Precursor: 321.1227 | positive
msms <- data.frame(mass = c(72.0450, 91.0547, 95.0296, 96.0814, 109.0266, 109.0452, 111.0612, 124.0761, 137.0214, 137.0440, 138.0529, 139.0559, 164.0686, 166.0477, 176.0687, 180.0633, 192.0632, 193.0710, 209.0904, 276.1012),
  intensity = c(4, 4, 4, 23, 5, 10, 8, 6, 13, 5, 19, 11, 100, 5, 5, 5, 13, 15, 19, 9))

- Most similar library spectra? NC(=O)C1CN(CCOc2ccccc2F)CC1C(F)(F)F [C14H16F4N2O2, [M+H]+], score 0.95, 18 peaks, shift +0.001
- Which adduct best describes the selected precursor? [M+H]+
- MolecularFormula: C14H16F4N2O2
- Product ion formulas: 209.0904 C8H12F3N2O+, 164.0686 C7H9F3N+, 138.0529 C5H7F3N+
- Fragment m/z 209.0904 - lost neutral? C6H5FO
- Anything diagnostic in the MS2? 109.0452 = fluorobenzyl
- Which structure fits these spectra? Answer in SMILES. NC(=O)C1CN(CCOc2ccc(F)cc2)CC1C(F)(F)F
- Instrument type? Bruker timsTOF Pro 2
- Collision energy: 40 eV
- Collision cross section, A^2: 169.1
